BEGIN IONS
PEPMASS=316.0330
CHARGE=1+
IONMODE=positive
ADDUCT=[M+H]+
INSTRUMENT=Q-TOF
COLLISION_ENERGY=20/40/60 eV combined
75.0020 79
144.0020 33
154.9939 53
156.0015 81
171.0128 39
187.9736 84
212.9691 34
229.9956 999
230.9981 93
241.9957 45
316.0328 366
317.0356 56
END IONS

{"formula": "C12H11ClFN3O2S", "smiles": "c1(-c2nnc(NC(=O)CCOC)s2)c(F)cccc1Cl"}
